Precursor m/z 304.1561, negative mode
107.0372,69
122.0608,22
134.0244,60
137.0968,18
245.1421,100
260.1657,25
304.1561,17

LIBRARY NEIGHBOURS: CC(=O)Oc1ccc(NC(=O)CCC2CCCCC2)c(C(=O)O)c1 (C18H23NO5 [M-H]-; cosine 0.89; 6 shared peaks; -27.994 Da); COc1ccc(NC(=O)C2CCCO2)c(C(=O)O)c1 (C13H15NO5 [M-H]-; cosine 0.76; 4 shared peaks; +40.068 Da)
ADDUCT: [M-H]-
FORMULA: C17H23NO4
NAME: 3-[(4-Methoxyanilino)carbonyl]-1,2,2-trimethylcyclopentanecarboxylic acid
SMILES: c1(OC)ccc(NC(=O)C2CCC(C)(C(=O)O)C2(C)C)cc1
INSTRUMENT: Orbitrap ID-X
COLLISION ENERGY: 45% (normalized)
